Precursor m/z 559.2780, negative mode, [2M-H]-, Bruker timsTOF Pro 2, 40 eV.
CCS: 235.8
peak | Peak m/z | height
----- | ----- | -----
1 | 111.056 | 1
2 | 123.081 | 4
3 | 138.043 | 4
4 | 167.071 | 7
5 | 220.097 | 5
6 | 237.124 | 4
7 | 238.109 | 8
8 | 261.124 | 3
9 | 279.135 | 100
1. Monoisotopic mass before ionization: 280.1423
2. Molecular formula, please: C14H20N2O4
3. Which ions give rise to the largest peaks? 279.135 C14H19N2O4-; 238.109 C12H16NO4-; 220.097 C12H14NO3-; 167.071 C9H11O3-; 138.043 C6H6N2O2-
4. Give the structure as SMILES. Cc1noc(C)c1NC(=O)CC1CCC(C(=O)O)CC1
